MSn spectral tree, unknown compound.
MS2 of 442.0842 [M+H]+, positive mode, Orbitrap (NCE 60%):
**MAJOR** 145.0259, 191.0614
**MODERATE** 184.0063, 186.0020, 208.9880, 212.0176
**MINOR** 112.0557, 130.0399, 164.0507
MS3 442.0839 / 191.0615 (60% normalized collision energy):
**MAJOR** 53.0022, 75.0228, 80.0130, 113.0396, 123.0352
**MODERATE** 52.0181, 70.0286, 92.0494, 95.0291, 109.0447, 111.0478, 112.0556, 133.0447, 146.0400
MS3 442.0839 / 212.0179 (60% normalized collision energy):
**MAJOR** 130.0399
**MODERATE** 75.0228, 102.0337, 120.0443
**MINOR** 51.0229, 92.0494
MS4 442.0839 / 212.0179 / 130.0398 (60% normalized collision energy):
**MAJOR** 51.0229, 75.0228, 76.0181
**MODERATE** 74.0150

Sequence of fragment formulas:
C19H16F4N3O3S+, minus C9H8F3NO2S gives C10H8FN2O+
C19H16F4N3O3S+, minus C10H9F3N2O gives C9H7FNO2S+
1. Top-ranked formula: C19H15F4N3O3S
2. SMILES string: c1cc(-c2ccc(F)cc2)nnc1OCCNS(=O)(=O)c1ccccc1C(F)(F)F
